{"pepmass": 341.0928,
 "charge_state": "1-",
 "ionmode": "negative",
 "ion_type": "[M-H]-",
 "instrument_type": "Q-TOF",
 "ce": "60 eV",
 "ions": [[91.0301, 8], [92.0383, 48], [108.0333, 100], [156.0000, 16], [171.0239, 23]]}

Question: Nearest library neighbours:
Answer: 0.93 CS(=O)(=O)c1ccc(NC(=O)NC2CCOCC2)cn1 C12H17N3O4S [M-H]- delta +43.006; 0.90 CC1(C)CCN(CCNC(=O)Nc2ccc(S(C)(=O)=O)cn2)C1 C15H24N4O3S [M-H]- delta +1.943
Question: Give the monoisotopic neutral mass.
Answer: 342.0998
Question: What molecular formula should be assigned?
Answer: C13H18N4O5S
Question: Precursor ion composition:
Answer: C13H17N4O5S-
Question: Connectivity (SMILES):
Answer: CS(=O)(=O)c1ccc(NC(=O)NCC(=O)N2CCOCC2)cn1
